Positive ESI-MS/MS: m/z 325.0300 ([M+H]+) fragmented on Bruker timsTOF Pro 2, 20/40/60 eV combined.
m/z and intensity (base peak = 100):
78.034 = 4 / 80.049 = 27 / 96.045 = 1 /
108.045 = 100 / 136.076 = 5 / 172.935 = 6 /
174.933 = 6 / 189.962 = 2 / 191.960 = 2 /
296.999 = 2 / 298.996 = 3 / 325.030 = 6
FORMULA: C12H13BrN4O2
GROUPS: amide; pyridine; pyrazole; aryl bromide
SMILES: O=C(NCc1cccnc1OCC)c1[nH]ncc1Br
